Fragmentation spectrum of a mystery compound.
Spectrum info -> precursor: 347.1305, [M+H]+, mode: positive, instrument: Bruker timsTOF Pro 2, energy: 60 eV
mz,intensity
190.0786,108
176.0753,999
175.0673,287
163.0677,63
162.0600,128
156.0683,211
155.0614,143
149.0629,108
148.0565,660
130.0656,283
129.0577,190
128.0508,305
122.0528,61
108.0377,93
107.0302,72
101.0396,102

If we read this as [M+H]+, the neutral should be 347.1305 - 1.0073 = 346.1232 Da.
Taking C20H15FN4O from the 84 candidates at 10 ppm (+0.7 ppm error, RDBE 15).
Reading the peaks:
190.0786 C10H9FN3+, loss of C10H7NO
176.0753 C10H9FN2+, loss of C10H7N2O
175.0673 C10H8FN2+, loss of C10H8N2O
162.0600 C9H7FN2+, loss of C11H9N2O
156.0683 C10H8N2+, loss of C10H8FN2O
130.0656 C9H8N+, loss of C11H8FN3O
108.0377 C7H5F+, loss of C13H11N4O
Substructures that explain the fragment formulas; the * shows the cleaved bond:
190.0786 *NCc1ccc(-n2ccnc2)c(F)c1
176.0753 *Cc1ccc(-n2ccnc2)c(F)c1
175.0673 *Cc1ccc(-n2ccnc2)c(F)c1
162.0600 *c1ccc(-n2ccnc2)c(F)c1
In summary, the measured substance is O=C(NCc1ccc(-n2ccnc2)c(F)c1)c1ccnc2ccccc12, of composition C20H15FN4O.
